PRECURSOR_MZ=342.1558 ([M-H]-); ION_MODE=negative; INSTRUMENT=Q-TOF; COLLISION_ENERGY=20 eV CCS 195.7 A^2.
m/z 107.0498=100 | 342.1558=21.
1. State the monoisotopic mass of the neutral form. 343.1644
2. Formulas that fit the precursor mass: C17H26FNO3S (+3.9 ppm), C17H21N5O3 (-4.0 ppm), C14H30FNO3S2 (-5.9 ppm), C12H29N3O4S2 (+9.1 ppm); 41 CHNOPSFCl formulas within 10 ppm
3. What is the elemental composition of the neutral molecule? C17H21N5O3
4. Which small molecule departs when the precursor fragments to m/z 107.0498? C10H13N5O2
5. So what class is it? Organoheterocyclic compounds > Imidazopyrimidines
6. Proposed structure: O=c1c2c(nc(NCCOc3cccc(C)c3)n2C)n(C)c(=O)n1C
